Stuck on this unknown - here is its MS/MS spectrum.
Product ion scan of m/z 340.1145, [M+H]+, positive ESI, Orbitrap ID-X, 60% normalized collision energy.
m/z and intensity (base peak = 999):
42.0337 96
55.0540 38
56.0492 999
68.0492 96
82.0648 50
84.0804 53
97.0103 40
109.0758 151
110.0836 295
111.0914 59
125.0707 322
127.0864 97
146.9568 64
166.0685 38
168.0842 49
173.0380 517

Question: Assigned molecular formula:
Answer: C15H21N3O2S2
Question: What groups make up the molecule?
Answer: sulfonamide; piperidine; thiophene; pyrazole
Question: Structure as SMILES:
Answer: Cc1nn(C)c(C)c1S(=O)(=O)N1CCC(c2ccsc2)CC1
